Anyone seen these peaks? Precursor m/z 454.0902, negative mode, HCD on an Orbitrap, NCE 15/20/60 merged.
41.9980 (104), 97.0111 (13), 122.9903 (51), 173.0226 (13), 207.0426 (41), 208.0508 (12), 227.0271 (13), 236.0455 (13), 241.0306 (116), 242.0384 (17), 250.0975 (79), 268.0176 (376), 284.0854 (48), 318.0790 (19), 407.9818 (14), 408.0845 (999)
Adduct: [M+HCOO]-
Candidate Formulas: C21H19N3O2S2 (+0.3 ppm), C13H21ClFN7OS2 (-0.4 ppm), C21H16F5NS (-0.9 ppm); 103 CHNOPSFCl formulas within 5 ppm
Formula: C21H19N3O2S2
Precursor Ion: C22H20N3O4S2-
Fragments: 408.0845 C21H18N3O2S2-; 284.0854 C15H14N3OS-; 268.0176 C13H6N3O2S-; 250.0975 C15H12N3O-; 41.9980 CNO-
Diagnostic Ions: 41.9980 = cyanate
Groups: amide; lactam; benzene ring; pyridine; thiophene
Smiles: CC(C)N1C(=O)c2cccnc2Sc2cc(NC(=O)Cc3ccsc3)ccc21
